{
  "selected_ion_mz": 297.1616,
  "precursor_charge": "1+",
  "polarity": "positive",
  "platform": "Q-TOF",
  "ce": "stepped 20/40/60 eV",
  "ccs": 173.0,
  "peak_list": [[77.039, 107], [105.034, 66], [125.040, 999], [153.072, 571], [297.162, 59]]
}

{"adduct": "[M+H]+", "formula": "C15H21FN2O3", "fragments": "153.072 C9H10FO+, 125.040 C7H6FO+, 105.034 C7H5O+", "smiles": "C(C)Oc1ccc(CN2CCCC(O)(C(N)=O)C2)cc1F"}
